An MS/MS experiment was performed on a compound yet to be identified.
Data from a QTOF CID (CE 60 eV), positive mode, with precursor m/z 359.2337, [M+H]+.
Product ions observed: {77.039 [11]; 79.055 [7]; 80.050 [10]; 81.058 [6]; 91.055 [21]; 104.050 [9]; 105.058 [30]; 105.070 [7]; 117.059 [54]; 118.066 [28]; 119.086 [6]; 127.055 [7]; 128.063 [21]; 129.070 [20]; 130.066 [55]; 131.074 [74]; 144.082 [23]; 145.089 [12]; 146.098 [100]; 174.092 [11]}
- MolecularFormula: C21H30N2O3
- Identify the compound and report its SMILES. c1c(C2CC2)[nH]c(C2CC2)c1C(=O)NC1CC(OCC)C12CCOCC2
